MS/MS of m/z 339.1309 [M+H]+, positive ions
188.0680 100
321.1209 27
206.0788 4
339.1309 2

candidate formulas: C15H28ClO2PS (0.0 ppm), C11H19FN4O7 (-0.5 ppm), C17H17F3N2O2 (-1.7 ppm), C11H23Cl2F3N4 (-4.6 ppm); 35 CHNOPSFCl formulas within 5 ppm
formula: C17H17F3N2O2
fragments: 321.1209 C17H16F3N2O+, 206.0788 C9H11F3NO+, 188.0680 C9H9F3N+
groups: alcohol; urea; benzene ring; trifluoromethyl
smiles: Cc1ccc(NC(=O)NCC(O)c2ccc(C(F)(F)F)cc2)cc1
instrument: Orbitrap ID-X
collision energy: NCE 20%
